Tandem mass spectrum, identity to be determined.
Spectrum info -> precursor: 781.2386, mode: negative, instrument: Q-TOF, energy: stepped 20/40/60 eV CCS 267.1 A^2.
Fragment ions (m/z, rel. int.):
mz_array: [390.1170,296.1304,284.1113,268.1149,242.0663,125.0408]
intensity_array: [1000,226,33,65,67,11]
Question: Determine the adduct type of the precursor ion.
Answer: [2M-H]-
Question: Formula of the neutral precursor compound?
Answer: C20H19F2NO5
Question: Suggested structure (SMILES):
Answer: COc1ccc(C(=O)N2C(C(=O)O)CCC2c2ccccc2)cc1OC(F)F
